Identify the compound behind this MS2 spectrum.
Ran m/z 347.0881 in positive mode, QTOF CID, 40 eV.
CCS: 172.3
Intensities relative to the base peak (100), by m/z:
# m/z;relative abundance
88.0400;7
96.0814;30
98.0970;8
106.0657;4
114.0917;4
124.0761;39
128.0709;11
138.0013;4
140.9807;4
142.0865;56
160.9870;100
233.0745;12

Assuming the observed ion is [M+H]+, M is 347.0881 - 1.0073 = 346.0808 Da.
For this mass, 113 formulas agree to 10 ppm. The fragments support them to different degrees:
C11H17F3N2O5S -0.6 ppm, 97%
C14H16F2N2O4S +2.7 ppm, 100%
C10H15F4N4O3P -2.8 ppm, 97%
C11H15ClF4N4O2 -3.3 ppm, 97%
Looks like C14H16F2N2O4S is the answer: fragments fit, +2.7 ppm, RDBE 7.
Fragments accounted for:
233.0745 C12H13N2OS+, loss of C2H4F2O3
142.0865 C7H12NO2+, loss of C7H5F2NO2S
128.0709 C6H10NO2+, loss of C8H7F2NO2S
124.0761 C7H10NO+, loss of C7H7F2NO3S
96.0814 C6H10N+, loss of C8H7F2NO4S
Structural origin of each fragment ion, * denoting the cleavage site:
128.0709 *CCCCN(*)CC(=O)O
124.0761 *CN1CCCCC(*)C1=O
With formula C14H16F2N2O4S, the structure that explains the spectrum is C(=O)(O)CN1CCCCC(NC(=O)c2cscc2C(F)F)C1=O.
